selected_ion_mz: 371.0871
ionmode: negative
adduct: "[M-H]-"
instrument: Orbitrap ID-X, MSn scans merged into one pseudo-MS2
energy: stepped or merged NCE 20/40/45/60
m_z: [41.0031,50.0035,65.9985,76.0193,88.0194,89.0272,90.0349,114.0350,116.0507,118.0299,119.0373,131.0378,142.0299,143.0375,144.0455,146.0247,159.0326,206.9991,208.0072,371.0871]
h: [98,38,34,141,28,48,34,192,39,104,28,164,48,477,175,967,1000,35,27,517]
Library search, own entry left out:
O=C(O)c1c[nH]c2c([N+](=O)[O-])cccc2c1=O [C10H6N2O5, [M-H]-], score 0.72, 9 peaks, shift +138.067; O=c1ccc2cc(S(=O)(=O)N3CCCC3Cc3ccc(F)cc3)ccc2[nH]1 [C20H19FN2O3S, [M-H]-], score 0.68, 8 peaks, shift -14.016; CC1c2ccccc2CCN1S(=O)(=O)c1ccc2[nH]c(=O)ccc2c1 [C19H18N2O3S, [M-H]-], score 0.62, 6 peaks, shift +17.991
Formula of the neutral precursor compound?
C19H17FN2O3S
Name:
6-[(6-fluoro-8-methyl-1,2,3,4-tetrahydroisoquinolin-2-yl)sulfonyl]-1,2-dihydroquinolin-2-one
Assigned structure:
Cc1cc(F)cc2c1CN(S(=O)(=O)c1ccc3[nH]c(=O)ccc3c1)CC2
